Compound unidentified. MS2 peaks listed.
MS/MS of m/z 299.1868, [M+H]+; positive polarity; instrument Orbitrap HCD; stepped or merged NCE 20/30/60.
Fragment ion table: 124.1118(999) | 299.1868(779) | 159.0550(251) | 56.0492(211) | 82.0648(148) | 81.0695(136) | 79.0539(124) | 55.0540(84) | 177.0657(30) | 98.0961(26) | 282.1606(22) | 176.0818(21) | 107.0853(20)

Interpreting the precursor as [M+H]+ gives M = 299.1868 - 1.0073, i.e. 298.1795 Da.
5 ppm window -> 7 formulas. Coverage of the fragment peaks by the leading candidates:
C17H22N4O +0.5 ppm, 99%
C14H23FN4O2 -3.3 ppm, 85%
C12H22F4N4 +4.9 ppm, 77%
Scoring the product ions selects C17H22N4O (mass error +0.5 ppm, RDBE 9).
Peak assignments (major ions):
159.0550 C9H7N2O+, loss of C8H16N2
124.1118 C8H14N+, loss of C9H9N3O
82.0648 C5H8N+, loss of C12H15N3O
81.0695 C6H9+, loss of C11H14N4O
79.0539 C6H7+, loss of C11H16N4O
56.0492 C3H6N+, loss of C14H17N3O
55.0540 C4H7+, loss of C13H16N4O
Substructures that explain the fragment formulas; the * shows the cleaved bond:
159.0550 *C(=O)c1nn(C)c2ccccc12
124.1118 *C1CC2CCCC(C1)N2
82.0648 *C1CCCC(*)N1
The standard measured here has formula C17H22N4O and structure Cn1nc(C(=O)NC2CC3CCCC(C2)N3)c2ccccc21.
